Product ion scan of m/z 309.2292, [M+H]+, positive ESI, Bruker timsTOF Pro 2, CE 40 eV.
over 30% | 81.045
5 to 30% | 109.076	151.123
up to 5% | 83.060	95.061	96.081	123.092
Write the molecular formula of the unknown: C16H28N4O2
Assigned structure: CCC(CC)n1ccc(CN2CCCC(O)(CC(N)=O)C2)n1
Compound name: 2-(3-hydroxy-1-{[1-(pentan-3-yl)-1H-pyrazol-3-yl]methyl}piperidin-3-yl)acetamide
